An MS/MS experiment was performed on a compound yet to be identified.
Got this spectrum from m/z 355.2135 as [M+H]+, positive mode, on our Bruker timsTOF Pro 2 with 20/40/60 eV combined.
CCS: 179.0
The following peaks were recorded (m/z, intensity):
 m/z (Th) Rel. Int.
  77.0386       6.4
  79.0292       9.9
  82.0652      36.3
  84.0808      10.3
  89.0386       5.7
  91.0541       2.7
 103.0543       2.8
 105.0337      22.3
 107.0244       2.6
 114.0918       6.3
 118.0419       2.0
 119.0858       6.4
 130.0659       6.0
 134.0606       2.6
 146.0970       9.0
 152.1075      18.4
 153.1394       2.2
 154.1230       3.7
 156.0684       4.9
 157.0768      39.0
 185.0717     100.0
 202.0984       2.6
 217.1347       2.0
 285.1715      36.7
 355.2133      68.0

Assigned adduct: [M+H]+. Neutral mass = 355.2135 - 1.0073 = 354.2062 Da.
Within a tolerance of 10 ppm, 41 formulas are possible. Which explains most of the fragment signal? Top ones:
C20H26N4O2 +1.8 ppm, 100%
C10H24F2N10O2 +3.0 ppm, 65%
C15H27ClN8 +4.2 ppm, 69%
C13H23FN10O +6.2 ppm, 71%
C16H22N10 +9.4 ppm, 84%
We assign C20H26N4O2, which fits the MS/MS peaks best (+1.8 ppm; RDBE = 10).
Fragments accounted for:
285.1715 C16H21N4O+, loss of C4H6O
185.0717 C11H9N2O+, loss of C9H18N2O
157.0768 C10H9N2+, loss of C10H18N2O2
105.0337 C7H5O+, loss of C13H22N4O; benzoyl
82.0652 C5H8N+, loss of C15H19N3O2
Rough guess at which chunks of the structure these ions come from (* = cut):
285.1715 *N1CCC(NC(=O)c2ccc(Cn3cccn3)cc2)CC1
185.0717 *C(=O)c1ccc(Cn2cccn2)cc1
157.0768 *c1ccc(Cn2cccn2)cc1
105.0337 *C(=O)c1ccc(*)cc1
Output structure CC(C)C(=O)N1CCC(NC(=O)c2ccc(Cn3cccn3)cc2)CC1, formula C20H26N4O2.
